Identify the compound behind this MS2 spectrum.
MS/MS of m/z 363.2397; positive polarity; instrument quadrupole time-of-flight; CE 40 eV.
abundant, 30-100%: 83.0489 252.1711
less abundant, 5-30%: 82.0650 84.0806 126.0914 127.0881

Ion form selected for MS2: [M+H]+
Formula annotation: C19H30N4O3
Can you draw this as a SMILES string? CC1(C)CNC1C(=O)N1CCC(Cc2nc(C3CCOCC3)no2)CC1
Known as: 1-(3,3-dimethylazetidine-2-carbonyl)-4-{[3-(oxan-4-yl)-1,2,4-oxadiazol-5-yl]methyl}piperidine
